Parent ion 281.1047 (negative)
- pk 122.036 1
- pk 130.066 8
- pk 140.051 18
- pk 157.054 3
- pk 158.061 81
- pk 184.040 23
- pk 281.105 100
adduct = [M-H]-
formula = C15H14N4O2
fragments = 184.040 C11H6NO2-, 158.061 C10H8NO-, 140.051 C10H6N-, 130.066 C9H8N-
smiles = n1(C)cc(NC(=O)c2c(O)nc3ccccc3c2C)cn1
instrument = Bruker timsTOF Pro 2
collision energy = 20/40/60 eV combined
ccs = 166.8
